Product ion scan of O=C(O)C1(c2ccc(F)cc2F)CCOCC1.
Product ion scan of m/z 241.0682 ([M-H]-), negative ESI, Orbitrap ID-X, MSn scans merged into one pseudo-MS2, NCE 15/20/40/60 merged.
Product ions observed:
221.0612 36 C12H10FO3-
197.0773 12 C11H11F2O-
179.0508 25 C10H8FO2-
151.0561 100 C9H8FO-
147.0612 13 C10H8F-
127.0550 25
127.0199 28
126.0121 23
109.0092 8
89.0031 91
77.0395 14 C6H5-
61.0081 49 C5H-
